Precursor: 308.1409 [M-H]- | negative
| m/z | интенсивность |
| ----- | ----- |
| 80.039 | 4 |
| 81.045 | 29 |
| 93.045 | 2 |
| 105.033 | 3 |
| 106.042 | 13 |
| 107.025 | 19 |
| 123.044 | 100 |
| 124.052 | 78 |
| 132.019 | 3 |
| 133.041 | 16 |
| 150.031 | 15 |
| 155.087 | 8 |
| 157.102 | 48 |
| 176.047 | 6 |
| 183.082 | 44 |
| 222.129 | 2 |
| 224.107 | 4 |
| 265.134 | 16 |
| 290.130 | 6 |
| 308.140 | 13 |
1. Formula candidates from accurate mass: C18H19N3O2 (+1.5 ppm), C10H20F5N3O2 (+2.0 ppm), C17H24ClNO2 (-4.5 ppm); 26 CHNOPSFCl formulas within 10 ppm
2. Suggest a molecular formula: C18H19N3O2
3. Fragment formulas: 183.082 C13H11O-, 157.102 C12H13-, 124.052 C5H6N3O-, 107.025 C5H3N2O-, 81.045 C4H5N2-
4. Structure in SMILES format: NC(=O)c1cc(NC(=O)C2CC23CCCc2ccccc23)c[nH]1
5. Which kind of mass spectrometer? Bruker timsTOF Pro 2
6. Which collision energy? 40 eV
7. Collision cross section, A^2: 174.1
